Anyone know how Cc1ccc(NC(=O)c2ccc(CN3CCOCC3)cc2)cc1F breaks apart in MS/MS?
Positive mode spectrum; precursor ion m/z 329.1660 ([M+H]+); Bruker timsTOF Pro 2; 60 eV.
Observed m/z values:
89.0388  31 "C7H5+", 90.0468  100 "C7H6+", 118.0420  28, 198.0716  7 "C13H9FN+", 199.0790  5 "C13H10FN+", 214.1038  5 "C14H13FN+"
CCS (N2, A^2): 191.2
